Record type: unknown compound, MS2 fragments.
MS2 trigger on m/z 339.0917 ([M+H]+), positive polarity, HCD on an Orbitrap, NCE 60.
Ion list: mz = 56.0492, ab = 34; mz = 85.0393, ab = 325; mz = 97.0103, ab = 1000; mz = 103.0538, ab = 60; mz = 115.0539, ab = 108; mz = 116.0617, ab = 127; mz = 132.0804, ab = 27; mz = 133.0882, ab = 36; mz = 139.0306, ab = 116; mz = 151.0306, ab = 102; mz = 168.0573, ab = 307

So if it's [M+H]+, the molecule itself is 339.0917 - 1.0073 = 338.0844 Da.
5 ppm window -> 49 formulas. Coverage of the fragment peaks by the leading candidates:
C9H16ClFN8OS +1.2 ppm, 100%
C14H15FN4O3S -1.4 ppm, 90%
C9H15F5N4O2S +2.5 ppm, 91%
C15H19N2O3PS -2.9 ppm, 86%
C16H19ClN2O2S -3.4 ppm, 100%
Fragment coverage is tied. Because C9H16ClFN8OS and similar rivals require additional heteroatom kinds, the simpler C16H19ClN2O2S is chosen (-3.4 ppm; RDBE 8).
Reading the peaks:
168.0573 C9H11ClN+, loss of C7H9NO2S
151.0306 C9H8Cl+, loss of C7H12N2O2S
139.0306 C8H8Cl+, loss of C8H12N2O2S
116.0617 C9H8+, loss of C7H12ClN2O2S
115.0539 C9H7+, loss of C7H13ClN2O2S
97.0103 C5H5S+, loss of C11H15ClN2O2
85.0393 C3H5N2O+, loss of C13H15ClOS
Everything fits COC(C)(CNC(=O)NCc1cccs1)c1cccc(Cl)c1, a C16H19ClN2O2S molecule.
